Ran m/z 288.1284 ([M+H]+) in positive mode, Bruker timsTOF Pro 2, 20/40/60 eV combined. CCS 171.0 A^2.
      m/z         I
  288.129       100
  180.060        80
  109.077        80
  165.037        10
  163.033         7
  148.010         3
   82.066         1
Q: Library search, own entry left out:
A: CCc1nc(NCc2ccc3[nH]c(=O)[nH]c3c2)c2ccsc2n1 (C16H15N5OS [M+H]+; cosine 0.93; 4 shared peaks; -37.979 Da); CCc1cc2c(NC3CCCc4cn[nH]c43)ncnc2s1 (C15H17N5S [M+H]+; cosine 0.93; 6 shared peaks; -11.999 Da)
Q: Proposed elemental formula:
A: C14H17N5S
Q: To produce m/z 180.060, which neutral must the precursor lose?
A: C6H8N2
Q: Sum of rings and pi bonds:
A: 9
Q: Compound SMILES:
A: CCc1cc2c(NCc3[nH]nc(C)c3C)ncnc2s1
